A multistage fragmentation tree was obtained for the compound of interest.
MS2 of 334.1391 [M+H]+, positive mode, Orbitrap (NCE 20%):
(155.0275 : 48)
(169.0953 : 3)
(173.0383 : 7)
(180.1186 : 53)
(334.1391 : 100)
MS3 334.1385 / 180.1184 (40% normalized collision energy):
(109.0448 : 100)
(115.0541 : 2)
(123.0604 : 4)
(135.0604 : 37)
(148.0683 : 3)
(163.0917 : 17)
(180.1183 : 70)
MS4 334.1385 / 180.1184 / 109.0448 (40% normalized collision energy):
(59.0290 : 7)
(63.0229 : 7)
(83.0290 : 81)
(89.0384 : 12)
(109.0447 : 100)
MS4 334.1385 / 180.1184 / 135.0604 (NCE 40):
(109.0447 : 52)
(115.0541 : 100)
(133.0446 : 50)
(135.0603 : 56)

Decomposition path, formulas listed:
C17H21FN3OS+, minus C6H6N2OS gives C11H15FN+, minus C4H9N gives C7H6F+
C17H21FN3OS+, minus C6H6N2OS gives C11H15FN+, minus C2H7N gives C9H8F+
Formula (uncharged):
C17H20FN3OS
Propose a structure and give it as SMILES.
CNc1snc(C)c1C(=O)N1CCC(Cc2ccc(F)cc2)C1
